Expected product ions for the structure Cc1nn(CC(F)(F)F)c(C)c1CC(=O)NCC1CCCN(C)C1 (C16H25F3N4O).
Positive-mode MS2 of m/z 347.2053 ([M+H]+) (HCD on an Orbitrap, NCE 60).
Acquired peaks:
191.079 100 C8H10F3N2+
58.065 31 C3H8N+
112.112 25 C7H14N+
124.037 10
110.096 6 C7H12N+
98.096 6 C6H12N+
84.080 4 C5H10N+
221.090 3 C9H12F3N2O+
219.074 3 C9H10F3N2O+
70.065 2 C4H8N+
44.049 2 C2H6N+
